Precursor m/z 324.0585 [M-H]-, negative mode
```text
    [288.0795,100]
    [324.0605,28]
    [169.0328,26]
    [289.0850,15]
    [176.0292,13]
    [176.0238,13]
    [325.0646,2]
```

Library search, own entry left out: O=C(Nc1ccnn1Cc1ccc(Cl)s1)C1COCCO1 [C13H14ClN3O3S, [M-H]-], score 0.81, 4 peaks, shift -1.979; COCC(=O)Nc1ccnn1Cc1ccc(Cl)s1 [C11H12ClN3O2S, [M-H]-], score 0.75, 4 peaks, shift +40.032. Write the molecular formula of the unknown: C14H16ClN3O2S. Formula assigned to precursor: C14H15ClN3O2S-. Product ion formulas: 288.0795 C14H14N3O2S-, 176.0292 C8H6N3S-. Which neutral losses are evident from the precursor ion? ClH (hydrogen chloride) to 288.0795. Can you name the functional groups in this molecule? amide, thiophene, pyrazole, aryl chloride. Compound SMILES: O=C(CC1CCCO1)Nc1ccnn1Cc1ccc(Cl)s1. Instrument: Bruker timsTOF Pro 2. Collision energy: 20 eV. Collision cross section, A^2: 192.6.
